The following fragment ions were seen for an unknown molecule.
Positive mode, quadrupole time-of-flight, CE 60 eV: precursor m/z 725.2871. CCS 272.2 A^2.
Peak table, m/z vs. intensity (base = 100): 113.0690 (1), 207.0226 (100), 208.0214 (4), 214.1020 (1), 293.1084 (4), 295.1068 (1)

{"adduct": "[2M+H]+", "neutral_mass": "362.1413", "precursor_ion": "C34H45N8O6S2+", "fragments": "207.0226 C9H7N2O2S+", "formula": "C17H22N4O3S", "rdbe": "9", "smiles": "N1(C(=O)c2sc3ncn(C)c(=O)c3c2C)CCN(C(=O)C(C)C)CC1"}
